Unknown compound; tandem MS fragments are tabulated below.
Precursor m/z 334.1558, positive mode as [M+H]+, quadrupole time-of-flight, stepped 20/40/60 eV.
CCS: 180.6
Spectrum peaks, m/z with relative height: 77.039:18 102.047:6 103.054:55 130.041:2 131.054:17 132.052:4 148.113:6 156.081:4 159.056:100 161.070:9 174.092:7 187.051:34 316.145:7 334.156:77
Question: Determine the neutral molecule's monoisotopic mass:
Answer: 333.1477
Question: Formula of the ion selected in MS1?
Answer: C20H20N3O2+
Question: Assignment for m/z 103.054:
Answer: C8H7+
Question: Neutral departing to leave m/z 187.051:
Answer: C10H13N
Question: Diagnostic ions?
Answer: 77.039 = phenyl
Question: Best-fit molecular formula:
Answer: C20H19N3O2
Question: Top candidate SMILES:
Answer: O=C(Cc1n[nH]c(=O)c2ccccc12)Nc1cccc2c1CCCC2
Question: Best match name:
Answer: 2-(4-oxo-3,4-dihydrophthalazin-1-yl)-N-(5,6,7,8-tetrahydronaphthalen-1-yl)acetamide
